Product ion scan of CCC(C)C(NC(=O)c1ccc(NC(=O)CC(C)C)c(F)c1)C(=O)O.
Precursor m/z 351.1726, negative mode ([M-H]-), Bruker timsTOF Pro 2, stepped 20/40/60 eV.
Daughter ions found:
+, ≤ 5 %: m/z 118.0297 [C7H4NO-]	287.1765 [C17H23N2O2-]
++, 5–30 %: m/z 131.0378 [C8H5NO-]	158.0611 [C10H8NO-]	194.0986 [C11H13FNO-]
+++, > 30 %: m/z 174.0925 [C11H12NO-]	307.1826 [C17H24FN2O2-]	351.1727 [C18H24FN2O4-]
